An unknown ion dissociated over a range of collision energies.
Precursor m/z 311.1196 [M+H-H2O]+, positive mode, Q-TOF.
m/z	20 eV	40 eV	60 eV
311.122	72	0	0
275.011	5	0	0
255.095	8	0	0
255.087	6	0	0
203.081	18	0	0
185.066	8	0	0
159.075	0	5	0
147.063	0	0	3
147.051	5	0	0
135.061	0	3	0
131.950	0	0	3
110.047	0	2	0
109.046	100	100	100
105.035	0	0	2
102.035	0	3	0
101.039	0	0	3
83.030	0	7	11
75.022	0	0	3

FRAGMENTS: 109.046 C7H6F+
FORMULA: C18H17FN2O3
SMILES: O=c1c2ccccc2cnn1CC(O)COCc1ccccc1F
NAME: 2-{3-[(2-fluorophenyl)methoxy]-2-hydroxypropyl}-1,2-dihydrophthalazin-1-one
